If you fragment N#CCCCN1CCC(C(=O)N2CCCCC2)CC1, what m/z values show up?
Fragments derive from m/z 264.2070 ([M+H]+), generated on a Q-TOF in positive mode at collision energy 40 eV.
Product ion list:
68.0496 2 C4H6N+
83.0726 3 C5H9N+
84.0811 3 C5H10N+
86.0964 10 C5H12N+
97.0762 6 C5H9N2+
98.0973 2 C6H12N+
111.0919 25 C6H11N2+
123.0919 27 C7H11N2+
151.1234 100 C9H15N2+
152.1075 3 C9H14NO+
179.1184 14 C10H15N2O+
264.2070 3 C15H26N3O+
Collision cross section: 164.4
